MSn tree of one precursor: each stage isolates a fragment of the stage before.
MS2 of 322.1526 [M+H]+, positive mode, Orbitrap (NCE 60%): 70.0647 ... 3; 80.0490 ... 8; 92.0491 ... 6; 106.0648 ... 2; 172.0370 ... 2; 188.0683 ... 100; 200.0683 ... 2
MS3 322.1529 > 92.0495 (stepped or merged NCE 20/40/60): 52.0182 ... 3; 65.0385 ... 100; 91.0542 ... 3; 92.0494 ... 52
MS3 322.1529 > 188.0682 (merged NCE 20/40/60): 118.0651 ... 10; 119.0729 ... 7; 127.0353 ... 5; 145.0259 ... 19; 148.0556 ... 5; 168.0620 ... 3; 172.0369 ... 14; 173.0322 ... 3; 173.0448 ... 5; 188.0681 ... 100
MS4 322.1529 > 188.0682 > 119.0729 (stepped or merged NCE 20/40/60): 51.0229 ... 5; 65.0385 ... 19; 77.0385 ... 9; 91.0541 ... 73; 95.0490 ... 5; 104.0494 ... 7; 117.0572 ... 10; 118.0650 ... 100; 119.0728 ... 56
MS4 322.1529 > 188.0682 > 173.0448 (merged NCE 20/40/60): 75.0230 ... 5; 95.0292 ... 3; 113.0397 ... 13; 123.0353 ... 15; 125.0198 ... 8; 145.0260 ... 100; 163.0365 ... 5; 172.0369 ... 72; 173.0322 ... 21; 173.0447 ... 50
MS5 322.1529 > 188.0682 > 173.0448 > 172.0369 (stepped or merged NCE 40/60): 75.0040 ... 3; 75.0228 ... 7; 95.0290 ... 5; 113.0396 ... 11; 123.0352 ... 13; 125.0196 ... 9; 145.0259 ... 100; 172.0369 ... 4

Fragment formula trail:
C17H19F3N3+ -(C11H13F3N2)-> C6H6N+
C17H19F3N3+ -(C8H10N2)-> C9H9F3N+ -(CF3)-> C8H9N+
C17H19F3N3+ -(C8H10N2)-> C9H9F3N+ -(CH3)-> C8H6F3N+ -(H)-> C8H5F3N+
Formula	C17H18F3N3
Smiles	FC(F)(F)c1cccc(N2CCN(Cc3ccncc3)CC2)c1
